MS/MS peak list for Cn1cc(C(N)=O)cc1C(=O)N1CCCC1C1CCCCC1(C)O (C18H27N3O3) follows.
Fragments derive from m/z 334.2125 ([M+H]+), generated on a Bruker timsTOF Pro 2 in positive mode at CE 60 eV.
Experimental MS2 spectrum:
78.035[28] C5H4N+
80.051[49] C5H6N+
94.029[23] C5H4NO+
95.061[33] C5H7N2+
105.045[55] C6H5N2+
106.030[78] C6H4NO+
108.045[84] C6H6NO+
120.009[49] C6H2NO2+
123.056[161] C6H7N2O+
133.040[133] C7H5N2O+
134.024[22] C7H4NO2+
151.051[1000] C7H7N2O2+
